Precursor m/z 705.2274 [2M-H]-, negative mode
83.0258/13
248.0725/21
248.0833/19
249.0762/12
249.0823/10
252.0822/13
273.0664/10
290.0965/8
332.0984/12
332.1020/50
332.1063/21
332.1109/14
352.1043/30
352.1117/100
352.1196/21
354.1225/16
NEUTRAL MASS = 353.1176
FORMULA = C19H16FN3O3
SMILES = Cc1nnc(C2Cc3ccccc3CN2C(=O)c2c(O)cccc2F)o1
INSTRUMENT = Bruker timsTOF Pro 2
COLLISION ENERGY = 40 eV
CCS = 250.3
